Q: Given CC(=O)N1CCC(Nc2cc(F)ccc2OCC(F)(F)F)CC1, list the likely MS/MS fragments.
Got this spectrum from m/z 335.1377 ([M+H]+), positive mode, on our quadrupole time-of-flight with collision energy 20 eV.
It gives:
<productMz>84.0813 126.0919 222.0545 335.1380</productMz>
<ab>36.0 100.0 2.6 34.4</ab>
<ion>"C5H10N+" "C7H12NO+" "" "C15H19F4N2O2+"</ion>
CCS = 170.9
